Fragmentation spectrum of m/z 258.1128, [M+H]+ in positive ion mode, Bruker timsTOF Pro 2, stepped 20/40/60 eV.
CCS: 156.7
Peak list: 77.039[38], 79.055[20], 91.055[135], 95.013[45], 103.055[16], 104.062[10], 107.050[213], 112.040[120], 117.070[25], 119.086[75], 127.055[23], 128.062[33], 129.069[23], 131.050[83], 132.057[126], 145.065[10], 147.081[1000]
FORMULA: C15H15NO3
NAME: N-(5-hydroxy-1,2,3,4-tetrahydronaphthalen-1-yl)furan-3-carboxamide
SMILES: C1CCc2c(O)cccc2C1NC(=O)c1ccoc1
